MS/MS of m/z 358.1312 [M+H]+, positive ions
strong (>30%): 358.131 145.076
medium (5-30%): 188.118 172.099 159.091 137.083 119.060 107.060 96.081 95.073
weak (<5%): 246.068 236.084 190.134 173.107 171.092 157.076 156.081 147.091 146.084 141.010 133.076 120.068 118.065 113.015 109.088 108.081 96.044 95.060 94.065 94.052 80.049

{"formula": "C19H20ClN3O2", "precursor_ion": "C19H21ClN3O2+", "fragments": "159.091 C10H11N2+; 145.076 C9H9N2+; 107.060 C6H7N2+", "smiles": "O=C(COc1ccc(Cl)cc1)N1CCC2CN(c3ccccn3)CC21", "instrument": "Orbitrap ID-X", "collision_energy": "stepped or merged NCE 20/45/60"}
